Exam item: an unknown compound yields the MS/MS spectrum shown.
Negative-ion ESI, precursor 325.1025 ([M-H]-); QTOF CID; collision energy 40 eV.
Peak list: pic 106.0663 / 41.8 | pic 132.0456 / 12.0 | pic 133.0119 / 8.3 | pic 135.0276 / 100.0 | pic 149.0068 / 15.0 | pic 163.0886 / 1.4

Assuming [M-H]-, what neutral mass results? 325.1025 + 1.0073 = 326.1098 Da.
formula_candidates=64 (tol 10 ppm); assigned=C18H18N2O2S; error=+2.7 ppm; rdbe=11
Identify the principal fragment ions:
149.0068 C8H5OS-, loss of C10H12N2O
135.0276 C8H7S-, loss of C10H10N2O2
133.0119 C8H5S-, loss of C10H12N2O2
132.0456 C8H6NO-, loss of C10H11NOS
106.0663 C7H8N-, loss of C11H9NO2S
Substructures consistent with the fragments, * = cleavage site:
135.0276 *C1CSc2ccccc21
133.0119 *C1CSc2ccccc21
106.0663 *Cc1ccccc1N*
Solution: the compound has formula C18H18N2O2S and SMILES CNC(=O)Cc1ccccc1NC(=O)C1CSc2ccccc21.
